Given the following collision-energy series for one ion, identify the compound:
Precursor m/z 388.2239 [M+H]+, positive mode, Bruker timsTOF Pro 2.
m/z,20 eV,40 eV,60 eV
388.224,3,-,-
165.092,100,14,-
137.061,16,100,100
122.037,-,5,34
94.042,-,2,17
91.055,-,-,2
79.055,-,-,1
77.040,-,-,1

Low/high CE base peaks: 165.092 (C10H13O2+) / 137.061 (C8H9O2+).
Fragments	165.092 C10H13O2+, 137.061 C8H9O2+
Formula	C21H29N3O4
Smiles	CCOc1ccc(CN2CCC(OC)(c3nc(C4CC4)no3)CC2)cc1OC
